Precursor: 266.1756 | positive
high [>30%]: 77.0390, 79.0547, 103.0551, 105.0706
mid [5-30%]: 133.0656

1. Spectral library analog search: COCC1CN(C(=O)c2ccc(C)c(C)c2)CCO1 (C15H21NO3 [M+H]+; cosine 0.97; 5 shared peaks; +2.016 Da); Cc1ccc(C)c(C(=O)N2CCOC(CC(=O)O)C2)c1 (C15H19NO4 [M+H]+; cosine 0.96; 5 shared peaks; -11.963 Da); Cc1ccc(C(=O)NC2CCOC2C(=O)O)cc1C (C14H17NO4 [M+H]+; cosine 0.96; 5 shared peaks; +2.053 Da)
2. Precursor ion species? [M+H]+
3. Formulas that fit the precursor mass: C15H23NO3 (+2.0 ppm), C13H25F2NS (+2.8 ppm), C10H24ClN5O (+5.2 ppm), C9H24N5O2P (+5.9 ppm); 8 CHNOPSFCl formulas within 10 ppm
4. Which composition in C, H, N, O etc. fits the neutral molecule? C15H23NO3
5. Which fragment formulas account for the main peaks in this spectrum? 105.0706 C8H9+; 103.0551 C8H7+; 77.0390 C6H5+
6. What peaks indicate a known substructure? 77.0390 = phenyl
7. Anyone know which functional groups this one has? amide; methoxy; benzene ring
8. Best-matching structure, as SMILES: COCCN(CCOC)C(=O)c1cccc(C)c1C
9. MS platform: Bruker timsTOF Pro 2
10. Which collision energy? 60 eV
11. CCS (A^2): 158.8
